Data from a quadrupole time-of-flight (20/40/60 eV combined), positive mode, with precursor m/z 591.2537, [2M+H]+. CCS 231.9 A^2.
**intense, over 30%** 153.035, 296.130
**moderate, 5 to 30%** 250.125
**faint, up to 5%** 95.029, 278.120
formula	C15H18FNO4
smiles	COc1ccc(C(=O)N2CCCC(C)C2C(=O)O)c(F)c1
